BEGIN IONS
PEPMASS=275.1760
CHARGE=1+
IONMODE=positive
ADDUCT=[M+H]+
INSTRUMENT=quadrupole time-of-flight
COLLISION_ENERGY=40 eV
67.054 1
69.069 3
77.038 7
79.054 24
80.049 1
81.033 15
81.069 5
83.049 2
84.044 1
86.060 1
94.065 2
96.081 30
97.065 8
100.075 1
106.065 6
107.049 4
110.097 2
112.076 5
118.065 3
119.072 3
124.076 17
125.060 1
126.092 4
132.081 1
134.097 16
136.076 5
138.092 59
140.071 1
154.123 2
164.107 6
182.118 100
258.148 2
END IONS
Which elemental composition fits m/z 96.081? C6H10N+. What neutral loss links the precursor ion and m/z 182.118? C6H7N. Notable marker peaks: 77.038 = phenyl. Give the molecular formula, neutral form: C16H22N2O2. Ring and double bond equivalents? 7. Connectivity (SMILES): CC(CNc1ccccc1)NC(=O)C1CC2CCC1O2.
